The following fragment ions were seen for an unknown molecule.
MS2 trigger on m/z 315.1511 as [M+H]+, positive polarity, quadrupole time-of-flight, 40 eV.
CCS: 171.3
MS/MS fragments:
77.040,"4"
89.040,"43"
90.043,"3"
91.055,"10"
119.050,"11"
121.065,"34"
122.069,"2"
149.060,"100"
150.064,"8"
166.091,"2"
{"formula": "C18H19FN2O2", "smiles": "N1(C)CCN(C(=O)c2cccc(COC)c2)c2ccc(F)cc21"}
